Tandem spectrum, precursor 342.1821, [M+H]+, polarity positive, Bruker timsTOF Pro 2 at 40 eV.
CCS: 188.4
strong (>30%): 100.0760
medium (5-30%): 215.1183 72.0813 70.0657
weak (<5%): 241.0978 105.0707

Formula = C19H23N3O3
Groups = amide; tertiary amine; benzene ring; pyridine; morpholine
Name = N-[2-(2,3-dimethylphenoxy)pyridin-3-yl]-4-methylmorpholine-2-carboxamide
Smiles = Cc1cccc(Oc2ncccc2NC(=O)C2CN(C)CCO2)c1C
